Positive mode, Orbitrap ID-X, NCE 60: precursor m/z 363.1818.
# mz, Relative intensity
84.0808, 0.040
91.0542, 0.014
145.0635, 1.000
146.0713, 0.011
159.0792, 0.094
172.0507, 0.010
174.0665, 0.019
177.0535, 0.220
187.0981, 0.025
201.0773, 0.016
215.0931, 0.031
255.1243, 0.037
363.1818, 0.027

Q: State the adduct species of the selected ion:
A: [M+H]+
Q: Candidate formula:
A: C21H22N4O2
Q: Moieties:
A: amide; alcohol; benzene ring; piperidine
Q: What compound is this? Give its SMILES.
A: n1(-c2ccc(C(=O)N3CCC(C(O)c4ccccc4)CC3)cc2)cnnc1
